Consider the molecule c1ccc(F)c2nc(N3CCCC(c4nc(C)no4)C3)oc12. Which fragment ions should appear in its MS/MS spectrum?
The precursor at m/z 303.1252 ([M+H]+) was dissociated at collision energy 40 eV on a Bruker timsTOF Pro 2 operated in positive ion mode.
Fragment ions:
67.0552 113 C5H7+
94.0661 200
138.0356 77 C7H5FNO+
151.0390 111
151.0870 352 C8H11N2O+
153.0464 183 C7H6FN2O+
154.0307 659
165.0464 465 C8H6FN2O+
179.0619 120 C9H8FN2O+
189.0472 87 C10H6FN2O+
191.0620 999 C10H8FN2O+
202.0622 66
217.0780 103 C12H10FN2O+
219.0933 385 C12H12FN2O+
229.0778 260
245.0727 212
Ion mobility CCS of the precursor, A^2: 162.9
